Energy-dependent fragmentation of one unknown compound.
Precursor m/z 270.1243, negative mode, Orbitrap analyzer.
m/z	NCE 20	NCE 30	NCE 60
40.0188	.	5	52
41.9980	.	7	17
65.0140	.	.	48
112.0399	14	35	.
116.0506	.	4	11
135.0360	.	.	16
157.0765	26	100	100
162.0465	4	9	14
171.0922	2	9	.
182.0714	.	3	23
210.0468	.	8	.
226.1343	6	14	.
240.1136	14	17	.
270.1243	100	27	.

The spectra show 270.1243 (C15H16N3O2-) as the strongest signal at low energy, with 157.0765 (C10H9N2-) taking its place at high energy.
ADDUCT	[M-H]-
FRAGMENTS	240.1136 C14H14N3O-; 226.1343 C14H16N3-; 182.0714 C11H8N3-; 157.0765 C10H9N2-; 112.0399 C5H6NO2-; 65.0140 C3HN2-; 41.9980 CNO-; 40.0188 C2H2N-
FORMULA	C15H17N3O2
SMILES	Cc1ccc(-c2cc(C(=O)NC3(CO)CC3)[nH]n2)cc1
